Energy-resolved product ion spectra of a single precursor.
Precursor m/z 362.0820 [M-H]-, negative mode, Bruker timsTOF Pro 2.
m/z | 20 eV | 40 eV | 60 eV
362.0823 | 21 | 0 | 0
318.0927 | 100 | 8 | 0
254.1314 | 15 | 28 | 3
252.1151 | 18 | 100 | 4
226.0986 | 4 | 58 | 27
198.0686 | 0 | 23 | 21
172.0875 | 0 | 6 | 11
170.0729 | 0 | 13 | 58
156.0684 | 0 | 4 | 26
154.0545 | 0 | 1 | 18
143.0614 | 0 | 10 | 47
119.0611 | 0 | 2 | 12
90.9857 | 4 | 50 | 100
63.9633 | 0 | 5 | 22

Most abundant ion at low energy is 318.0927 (C15H16N3O3S-); at high energy it is 90.9857 (C2H3O2S-).
1. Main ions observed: 318.0927 C15H16N3O3S-, 254.1314 C15H16N3O-, 252.1151 C15H14N3O-, 226.0986 C13H12N3O-, 198.0686 C11H8N3O-, 172.0875 C10H10N3-, 170.0729 C10H8N3-, 143.0614 C9H7N2-
2. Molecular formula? C16H17N3O5S
3. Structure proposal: O=C(O)c1ccn(-c2cccc(CNC(=O)C3CCS(=O)(=O)C3)c2)n1
